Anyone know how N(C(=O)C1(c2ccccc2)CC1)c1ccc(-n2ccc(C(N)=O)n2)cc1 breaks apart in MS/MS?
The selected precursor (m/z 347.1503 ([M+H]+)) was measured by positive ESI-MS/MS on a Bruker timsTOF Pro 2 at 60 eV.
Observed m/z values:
[156.056,8] C9H6N3+,[142.053,3] C9H6N2+,[141.045,5] C9H5N2+,[131.061,4],[130.053,2]
[129.046,4],[117.071,90] C9H9+,[115.055,100] C9H7+,[91.055,39] C7H7+
CCS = 196.3
